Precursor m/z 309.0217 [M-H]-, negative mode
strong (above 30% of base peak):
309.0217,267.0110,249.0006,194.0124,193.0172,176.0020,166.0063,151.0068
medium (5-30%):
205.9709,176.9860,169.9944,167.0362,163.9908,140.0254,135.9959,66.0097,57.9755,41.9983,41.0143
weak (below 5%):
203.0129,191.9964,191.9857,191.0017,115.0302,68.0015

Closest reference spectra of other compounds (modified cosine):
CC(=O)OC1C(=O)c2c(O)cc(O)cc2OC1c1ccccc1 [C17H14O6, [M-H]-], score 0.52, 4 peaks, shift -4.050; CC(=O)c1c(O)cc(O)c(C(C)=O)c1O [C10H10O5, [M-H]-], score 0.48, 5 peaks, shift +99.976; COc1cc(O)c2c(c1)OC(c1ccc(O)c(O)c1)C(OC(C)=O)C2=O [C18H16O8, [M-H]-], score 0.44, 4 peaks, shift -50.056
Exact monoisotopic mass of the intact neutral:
310.0291
Neutral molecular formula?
C12H11ClN4O2S
Assign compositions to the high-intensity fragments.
267.0110 C10H8ClN4OS-; 249.0006 C10H6ClN4S-; 176.0020 C8H3ClN3-; 166.0063 C8H5ClNO-; 41.9983 CNO-
Any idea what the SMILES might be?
CSc1nc(=O)c(-c2cc(Cl)ccc2NC(C)=O)n[nH]1
Instrument:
Orbitrap ID-X, MSn scans merged into one pseudo-MS2
Energy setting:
NCE 20/40/45/60 merged
